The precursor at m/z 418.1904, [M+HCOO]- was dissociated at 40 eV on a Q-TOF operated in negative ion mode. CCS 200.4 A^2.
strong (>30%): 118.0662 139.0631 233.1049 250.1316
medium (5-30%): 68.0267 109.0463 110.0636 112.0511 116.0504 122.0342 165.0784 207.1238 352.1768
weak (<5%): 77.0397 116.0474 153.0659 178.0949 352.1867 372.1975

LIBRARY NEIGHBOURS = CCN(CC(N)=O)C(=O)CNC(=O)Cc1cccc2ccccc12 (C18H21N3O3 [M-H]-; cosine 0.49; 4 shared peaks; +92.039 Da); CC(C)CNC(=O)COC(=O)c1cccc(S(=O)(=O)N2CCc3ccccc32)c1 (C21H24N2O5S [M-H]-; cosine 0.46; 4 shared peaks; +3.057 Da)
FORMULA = C19H24FN5O2
FRAGMENTS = 233.1049 C11H13N4O2-, 207.1238 C10H15N4O-, 165.0784 C7H9N4O-, 139.0631 C5H7N4O-, 118.0662 C8H8N-, 116.0504 C8H6N-, 112.0511 C4H6N3O-, 109.0463 C7H6F-
GROUPS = amide, benzene ring, piperidine, aryl fluoride
SMILES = CC(C(=O)N1CCC(C(=O)NCCc2ccccc2F)CC1)n1cncn1
